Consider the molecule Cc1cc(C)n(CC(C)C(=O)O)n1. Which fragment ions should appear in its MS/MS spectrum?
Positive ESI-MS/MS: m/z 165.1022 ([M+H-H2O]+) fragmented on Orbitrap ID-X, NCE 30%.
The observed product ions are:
[
(69.0331; 1000)
(41.0384; 285)
(109.0756; 155)
(165.1017; 109)
]
